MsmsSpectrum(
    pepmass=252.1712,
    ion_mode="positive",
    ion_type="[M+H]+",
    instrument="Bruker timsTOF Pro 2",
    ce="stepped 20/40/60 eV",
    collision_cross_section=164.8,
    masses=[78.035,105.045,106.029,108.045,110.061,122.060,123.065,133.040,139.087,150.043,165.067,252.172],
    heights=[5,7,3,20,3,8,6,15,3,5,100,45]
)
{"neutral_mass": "251.1634", "precursor_ion": "C13H22N3O2+", "fragments": "165.067 C8H9N2O2+, 133.040 C7H5N2O+, 108.045 C6H6NO+", "formula": "C13H21N3O2", "rdbe": "5", "groups": "methoxy; urea; pyridine", "smiles": "CCC(CC)NC(=O)NCc1ccc(OC)nc1"}
